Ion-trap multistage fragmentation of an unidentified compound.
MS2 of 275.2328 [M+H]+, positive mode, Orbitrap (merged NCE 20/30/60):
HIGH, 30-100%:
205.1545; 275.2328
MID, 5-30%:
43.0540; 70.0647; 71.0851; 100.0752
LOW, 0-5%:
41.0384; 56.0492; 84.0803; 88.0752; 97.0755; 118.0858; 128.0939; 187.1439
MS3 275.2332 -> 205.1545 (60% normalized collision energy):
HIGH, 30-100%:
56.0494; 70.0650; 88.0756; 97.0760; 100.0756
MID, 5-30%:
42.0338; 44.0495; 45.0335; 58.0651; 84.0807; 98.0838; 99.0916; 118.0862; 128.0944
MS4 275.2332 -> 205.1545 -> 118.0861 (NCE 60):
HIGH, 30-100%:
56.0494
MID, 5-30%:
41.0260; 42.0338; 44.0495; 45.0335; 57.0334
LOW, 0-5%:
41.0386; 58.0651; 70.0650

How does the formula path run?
C14H31N2O3+ -(C5H10)-> C9H21N2O3+ -(C4H9NO)-> C5H12NO2+
1. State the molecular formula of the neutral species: C14H30N2O3
2. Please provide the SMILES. CCC(C)(C)OCC(O)CN1CCN(CCO)CC1
